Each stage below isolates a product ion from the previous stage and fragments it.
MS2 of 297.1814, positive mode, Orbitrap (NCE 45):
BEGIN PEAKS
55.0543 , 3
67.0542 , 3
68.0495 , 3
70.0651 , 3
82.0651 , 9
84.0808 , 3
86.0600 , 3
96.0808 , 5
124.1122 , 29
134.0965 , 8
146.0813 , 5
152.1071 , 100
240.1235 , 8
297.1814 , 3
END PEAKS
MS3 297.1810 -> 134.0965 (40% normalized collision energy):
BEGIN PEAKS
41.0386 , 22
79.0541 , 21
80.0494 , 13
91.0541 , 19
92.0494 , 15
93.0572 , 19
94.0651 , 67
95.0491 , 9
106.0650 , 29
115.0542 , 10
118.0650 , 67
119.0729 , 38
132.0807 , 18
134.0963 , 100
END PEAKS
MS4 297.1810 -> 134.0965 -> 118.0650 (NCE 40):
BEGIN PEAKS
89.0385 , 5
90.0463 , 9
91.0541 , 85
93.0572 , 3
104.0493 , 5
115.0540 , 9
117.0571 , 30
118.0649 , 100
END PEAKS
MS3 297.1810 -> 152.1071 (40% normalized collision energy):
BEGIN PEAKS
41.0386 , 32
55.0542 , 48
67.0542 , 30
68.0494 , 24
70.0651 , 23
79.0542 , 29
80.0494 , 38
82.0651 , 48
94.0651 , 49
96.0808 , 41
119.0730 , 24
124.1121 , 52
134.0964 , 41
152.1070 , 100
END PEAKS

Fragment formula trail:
C15H25N2O4+ -(C6H13NO4)-> C9H12N+ -(CH4)-> C8H8N+
C15H25N2O4+ -(C6H11NO3)-> C9H14NO+
ADDUCT: [M+H]+
FORMULA: C15H24N2O4
SMILES: COC(=O)C1CC(O)CN1C(=O)C1CCN(C2CC2)CC1
